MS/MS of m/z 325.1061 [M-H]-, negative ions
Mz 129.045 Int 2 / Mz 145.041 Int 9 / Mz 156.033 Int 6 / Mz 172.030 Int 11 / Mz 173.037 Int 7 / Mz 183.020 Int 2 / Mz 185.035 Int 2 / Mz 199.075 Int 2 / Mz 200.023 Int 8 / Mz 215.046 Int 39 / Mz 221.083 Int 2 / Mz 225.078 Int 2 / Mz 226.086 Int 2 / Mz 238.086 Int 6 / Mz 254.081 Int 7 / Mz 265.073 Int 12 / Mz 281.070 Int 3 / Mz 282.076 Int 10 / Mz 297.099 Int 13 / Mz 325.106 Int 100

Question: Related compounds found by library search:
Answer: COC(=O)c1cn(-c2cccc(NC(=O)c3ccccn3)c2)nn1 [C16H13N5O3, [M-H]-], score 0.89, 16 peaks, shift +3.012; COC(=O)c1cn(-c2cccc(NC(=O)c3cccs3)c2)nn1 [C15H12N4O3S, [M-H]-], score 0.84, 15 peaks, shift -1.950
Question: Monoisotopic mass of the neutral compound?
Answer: 326.1127
Question: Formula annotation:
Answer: C15H14N6O3
Question: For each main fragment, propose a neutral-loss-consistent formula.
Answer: 173.037 C9H5N2O2-
Question: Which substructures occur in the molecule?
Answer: ester; amide; methoxy; benzene ring; pyrazole
Question: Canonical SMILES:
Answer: COC(=O)c1cn(-c2cccc(NC(=O)c3ccnn3C)c2)nn1
Question: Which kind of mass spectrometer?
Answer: Bruker timsTOF Pro 2
Question: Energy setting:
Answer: stepped 20/40/60 eV
Question: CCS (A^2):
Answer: 181.3
